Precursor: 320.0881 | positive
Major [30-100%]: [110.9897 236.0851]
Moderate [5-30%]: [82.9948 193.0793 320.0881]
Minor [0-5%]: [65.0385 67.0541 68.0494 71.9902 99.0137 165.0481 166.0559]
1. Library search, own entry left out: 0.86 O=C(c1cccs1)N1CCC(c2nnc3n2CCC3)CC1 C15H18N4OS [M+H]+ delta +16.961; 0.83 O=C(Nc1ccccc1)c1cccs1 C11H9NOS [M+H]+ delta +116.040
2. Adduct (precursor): [M+H]+
3. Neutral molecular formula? C15H17N3OS2
4. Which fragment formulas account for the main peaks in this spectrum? 236.0851 C11H14N3OS+, 193.0793 C10H13N2S+, 165.0481 C8H9N2S+, 110.9897 C5H3OS+, 99.0137 C4H5NS+, 82.9948 C4H3S+
5. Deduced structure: c1ccc(C(=O)N2CCC(c3nnc(C4CC4)s3)CC2)s1
6. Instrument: Orbitrap ID-X, MSn scans merged into one pseudo-MS2
7. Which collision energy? NCE 20/30/40/60 merged
